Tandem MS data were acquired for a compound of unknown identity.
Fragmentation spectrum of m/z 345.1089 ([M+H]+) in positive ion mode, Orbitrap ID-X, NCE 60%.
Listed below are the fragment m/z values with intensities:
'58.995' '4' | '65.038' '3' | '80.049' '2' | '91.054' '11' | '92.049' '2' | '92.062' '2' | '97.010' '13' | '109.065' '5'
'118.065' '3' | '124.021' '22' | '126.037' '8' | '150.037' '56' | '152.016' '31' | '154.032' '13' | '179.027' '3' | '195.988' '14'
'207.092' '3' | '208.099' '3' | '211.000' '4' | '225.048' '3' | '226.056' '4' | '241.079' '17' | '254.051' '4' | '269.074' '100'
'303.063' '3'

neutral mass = 344.1017
formula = C18H20N2OS2
rdbe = 10
groups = thioether; benzene ring; thiophene; pyrimidine
smiles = CCCSc1nc2sc(C)c(C)c2c(=O)n1-c1cccc(C)c1
